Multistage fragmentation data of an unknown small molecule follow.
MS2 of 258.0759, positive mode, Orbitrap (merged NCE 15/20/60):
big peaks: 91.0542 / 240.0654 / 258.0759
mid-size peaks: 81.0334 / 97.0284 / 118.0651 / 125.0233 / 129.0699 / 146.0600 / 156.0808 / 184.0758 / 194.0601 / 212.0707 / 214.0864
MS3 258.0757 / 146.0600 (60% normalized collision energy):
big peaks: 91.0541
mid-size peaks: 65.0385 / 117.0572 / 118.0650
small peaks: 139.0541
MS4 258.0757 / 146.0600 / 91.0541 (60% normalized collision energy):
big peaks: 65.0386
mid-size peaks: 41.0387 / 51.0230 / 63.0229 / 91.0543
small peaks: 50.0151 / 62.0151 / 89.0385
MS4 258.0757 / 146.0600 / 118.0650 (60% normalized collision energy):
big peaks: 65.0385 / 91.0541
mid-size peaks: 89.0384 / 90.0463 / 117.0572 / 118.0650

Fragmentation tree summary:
C14H12NO4+, minus C5H4O3 gives C9H8NO+, minus C2HNO gives C7H7+
C14H12NO4+, minus C5H4O3 gives C9H8NO+, minus CO gives C8H8N+
Q: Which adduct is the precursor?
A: [M+H]+
Q: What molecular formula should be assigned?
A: C14H11NO4
Q: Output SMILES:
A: O=C(O)c1occc1CN1C(=O)Cc2ccccc21
